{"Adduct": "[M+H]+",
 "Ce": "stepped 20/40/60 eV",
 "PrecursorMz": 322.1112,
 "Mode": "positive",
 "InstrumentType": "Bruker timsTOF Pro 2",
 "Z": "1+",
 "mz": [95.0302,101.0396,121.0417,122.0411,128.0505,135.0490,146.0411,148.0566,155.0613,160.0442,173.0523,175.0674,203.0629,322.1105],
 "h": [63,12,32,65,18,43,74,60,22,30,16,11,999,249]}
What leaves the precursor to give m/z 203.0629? C6H5N3
What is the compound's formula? C17H12FN5O
How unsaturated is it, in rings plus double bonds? 14
Functional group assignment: amide; nitrile; benzene ring; pyridine; pyrazole; aryl fluoride
Structure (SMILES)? Cc1cn(-c2ccc(F)cc2)nc1C(=O)Nc1ccncc1C#N
